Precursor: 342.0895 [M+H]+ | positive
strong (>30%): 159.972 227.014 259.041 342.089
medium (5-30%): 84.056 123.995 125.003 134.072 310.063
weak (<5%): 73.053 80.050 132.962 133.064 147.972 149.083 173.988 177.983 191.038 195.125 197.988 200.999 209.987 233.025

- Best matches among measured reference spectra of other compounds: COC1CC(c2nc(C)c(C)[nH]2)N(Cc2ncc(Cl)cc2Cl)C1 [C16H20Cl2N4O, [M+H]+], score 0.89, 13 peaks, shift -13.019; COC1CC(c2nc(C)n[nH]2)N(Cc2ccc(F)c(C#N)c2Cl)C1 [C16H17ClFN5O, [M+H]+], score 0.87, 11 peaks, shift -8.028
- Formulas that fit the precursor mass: C12H22Cl2N3O2P (-1.3 ppm), C14H17Cl2N5O (+3.5 ppm), C14H16ClF4NO2 (+4.8 ppm); 89 CHNOPSFCl formulas within 10 ppm
- State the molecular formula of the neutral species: C14H17Cl2N5O
- Main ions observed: 259.041 C11H13Cl2N2O+, 227.014 C10H9Cl2N2+, 159.972 C6H4Cl2N+
- Canonical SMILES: COC1CC(c2nc(C)n[nH]2)N(Cc2ncc(Cl)cc2Cl)C1
- Which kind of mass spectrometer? Bruker timsTOF Pro 2
- Which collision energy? 20/40/60 eV combined
- CCS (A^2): 176.1
